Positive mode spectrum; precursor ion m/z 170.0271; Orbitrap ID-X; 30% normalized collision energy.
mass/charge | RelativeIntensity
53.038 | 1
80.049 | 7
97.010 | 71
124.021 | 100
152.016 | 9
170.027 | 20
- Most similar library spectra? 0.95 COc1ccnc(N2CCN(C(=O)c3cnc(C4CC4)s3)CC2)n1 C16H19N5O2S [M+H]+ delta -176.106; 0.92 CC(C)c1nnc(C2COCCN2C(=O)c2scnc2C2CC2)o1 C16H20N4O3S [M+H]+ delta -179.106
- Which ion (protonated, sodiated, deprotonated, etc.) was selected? [M+H]+
- Mass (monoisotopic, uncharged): 169.0197
- Formula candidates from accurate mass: C7H7NO2S (+0.4 ppm), C5HF2N5 (-1.1 ppm)
- Candidate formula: C7H7NO2S
- Annotate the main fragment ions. 152.016 C7H6NOS+, 124.021 C6H6NS+
- Ring/double-bond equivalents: 5
- Can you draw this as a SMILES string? O=C(O)c1ncsc1C1CC1
